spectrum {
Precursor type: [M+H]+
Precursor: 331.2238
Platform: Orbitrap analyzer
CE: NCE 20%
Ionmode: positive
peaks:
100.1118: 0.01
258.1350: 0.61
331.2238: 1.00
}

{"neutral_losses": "C4H11N (diethylamine) to 258.1350", "formula": "C17H26N6O", "groups": "amide; tertiary amine; pyrrolidine; pyrazole; pyrimidine", "name": "N-[2-(DIETHYLAMINO)ETHYL]-7-(PYRROLIDIN-1-YL)PYRAZOLO[1,5-A]PYRIMIDINE-5-CARBOXAMIDE", "smiles": "N(CCN(CC)CC)C(=O)c1cc(N2CCCC2)n2nccc2n1"}
